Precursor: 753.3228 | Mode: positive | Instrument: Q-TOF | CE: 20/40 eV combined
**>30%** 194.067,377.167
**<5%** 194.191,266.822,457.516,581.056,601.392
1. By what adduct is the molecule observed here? [2M+H]+
2. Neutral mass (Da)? 376.1569
3. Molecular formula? C18H24N4O3S
4. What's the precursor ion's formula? C36H49N8O6S2+
5. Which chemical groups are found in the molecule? amide; methoxy; pyrrolidine; thiazole
6. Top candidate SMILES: COC1CC(c2nnc(C)o2)N(C(=O)c2sc(C3CCCC3)nc2C)C1
